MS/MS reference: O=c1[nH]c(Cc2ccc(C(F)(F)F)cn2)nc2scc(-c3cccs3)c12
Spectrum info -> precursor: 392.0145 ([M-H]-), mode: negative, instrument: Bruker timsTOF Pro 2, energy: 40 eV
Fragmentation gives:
138.016	2	C7H2F2N-
165.028	15
185.034	100
331.997	2	C17H6N3OS2-
372.009	7	C17H8F2N3OS2-
392.016	37	C17H9F3N3OS2-
CCS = 185.9
